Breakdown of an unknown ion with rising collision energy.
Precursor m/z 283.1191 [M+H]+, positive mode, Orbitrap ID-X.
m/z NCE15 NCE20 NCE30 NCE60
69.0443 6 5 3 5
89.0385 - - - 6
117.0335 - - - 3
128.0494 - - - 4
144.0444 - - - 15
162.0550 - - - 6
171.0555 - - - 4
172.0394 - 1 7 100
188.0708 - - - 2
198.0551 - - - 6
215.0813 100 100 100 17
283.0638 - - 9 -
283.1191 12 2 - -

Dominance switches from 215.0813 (C12H11N2O2+) to 172.0394 (C10H6NO2+) across the collision energy range.
Which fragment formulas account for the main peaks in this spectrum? 215.0813 C12H11N2O2+; 172.0394 C10H6NO2+; 144.0444 C9H6NO+. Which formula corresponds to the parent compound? C15H14N4O2. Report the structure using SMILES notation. O=C(NCCn1ccnc1)c1c[nH]c(=O)c2ccccc12. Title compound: EiM08-40244.
